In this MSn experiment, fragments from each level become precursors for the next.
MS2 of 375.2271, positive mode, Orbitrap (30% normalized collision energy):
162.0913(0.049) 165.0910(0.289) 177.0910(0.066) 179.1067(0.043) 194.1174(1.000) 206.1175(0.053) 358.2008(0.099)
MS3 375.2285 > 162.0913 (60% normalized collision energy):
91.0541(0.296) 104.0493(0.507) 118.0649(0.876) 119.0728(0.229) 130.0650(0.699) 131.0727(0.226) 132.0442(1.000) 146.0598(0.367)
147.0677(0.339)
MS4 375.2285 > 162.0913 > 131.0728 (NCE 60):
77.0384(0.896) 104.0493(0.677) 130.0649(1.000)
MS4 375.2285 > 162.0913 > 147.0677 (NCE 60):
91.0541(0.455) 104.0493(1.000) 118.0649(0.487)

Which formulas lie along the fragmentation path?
C21H31N2O4+ -(C11H19NO3)-> C10H12NO+ -(CH3O)-> C9H9N+
C21H31N2O4+ -(C11H19NO3)-> C10H12NO+ -(CH3)-> C9H9NO+
adduct	[M+H]+
formula	C21H30N2O4
smiles	COc1cc(CCN)c(Cc2cc(OC)c(OC)cc2CCN)cc1OC
